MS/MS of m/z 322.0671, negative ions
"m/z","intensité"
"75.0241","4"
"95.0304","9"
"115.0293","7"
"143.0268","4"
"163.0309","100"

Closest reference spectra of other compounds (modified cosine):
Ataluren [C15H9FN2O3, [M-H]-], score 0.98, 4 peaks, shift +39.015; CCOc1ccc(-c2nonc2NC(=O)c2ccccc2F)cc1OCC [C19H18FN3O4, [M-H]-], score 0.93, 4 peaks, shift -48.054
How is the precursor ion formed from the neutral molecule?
[M-H]-
Elemental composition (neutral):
C14H14FN3O3S
What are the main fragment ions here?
163.0309 C8H4FN2O-, 115.0293 C7H3N2-, 95.0304 C6H4F-, 75.0241 C6H3-
Contained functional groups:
amide; alcohol; thioether; benzene ring; aryl fluoride
Proposed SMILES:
O=C(NCc1noc(-c2ccccc2F)n1)C1(O)CCSC1
Instrument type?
Bruker timsTOF Pro 2
Which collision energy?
stepped 20/40/60 eV
Collision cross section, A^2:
178.8
